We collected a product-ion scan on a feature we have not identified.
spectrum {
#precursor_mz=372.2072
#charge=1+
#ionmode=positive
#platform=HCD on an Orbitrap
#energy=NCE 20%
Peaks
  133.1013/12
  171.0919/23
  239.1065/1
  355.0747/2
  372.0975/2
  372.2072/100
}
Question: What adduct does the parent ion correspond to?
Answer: [M+H]+
Question: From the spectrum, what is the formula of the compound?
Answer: C24H25N3O
Question: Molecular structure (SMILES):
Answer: COc1ccc(-n2cnc3cc(NCc4ccc(C(C)C)cc4)ccc32)cc1
